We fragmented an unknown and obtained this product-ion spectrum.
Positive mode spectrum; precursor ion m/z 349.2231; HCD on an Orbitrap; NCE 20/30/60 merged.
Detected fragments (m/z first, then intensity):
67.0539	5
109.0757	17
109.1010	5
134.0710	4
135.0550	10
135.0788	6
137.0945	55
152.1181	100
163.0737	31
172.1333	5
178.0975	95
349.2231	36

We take [M+H]+, so the intact neutral weighs 349.2231 - 1.0073 = 348.2158 Da.
With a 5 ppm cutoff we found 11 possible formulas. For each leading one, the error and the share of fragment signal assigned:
C18H28N4O3 -0.9 ppm, 99%
C13H29ClN8O +1.5 ppm, 83%
C12H29N8O2P +2.1 ppm, 94%
Going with C18H28N4O3 here - most fragments fit it, -0.9 ppm off, RDBE 7.
Assigned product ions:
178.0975 C9H12N3O+, loss of C9H17NO2
163.0737 C8H9N3O+, loss of C10H20NO2
152.1181 C8H14N3+, loss of C10H15NO3
137.0945 C7H11N3+, loss of C11H18NO3
135.0788 C7H9N3+, loss of C11H20NO3
135.0550 C7H7N2O+, loss of C11H22N2O2
109.0757 C6H9N2+, loss of C12H20N2O3
Q: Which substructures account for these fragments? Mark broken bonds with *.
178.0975 *C(=O)Nc1ccc(C)nc1N(C)C
152.1181 *Nc1ccc(C)nc1N(C)C
135.0550 *C(=O)Nc1ccc(C)nc1*
109.0757 *Nc1ccc(C)nc1*
The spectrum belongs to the C18H28N4O3 compound Cc1ccc(NC(=O)NC(C)C2CC(C(=O)O)C2(C)C)c(N(C)C)n1.
